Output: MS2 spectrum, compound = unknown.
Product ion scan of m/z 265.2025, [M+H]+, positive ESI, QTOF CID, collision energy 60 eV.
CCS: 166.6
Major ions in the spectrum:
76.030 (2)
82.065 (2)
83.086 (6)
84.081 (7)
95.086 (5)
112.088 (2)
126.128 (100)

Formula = C14H24N4O
Smiles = Cc1cc(NC(=O)CN2CCCCCCC2)n(C)n1
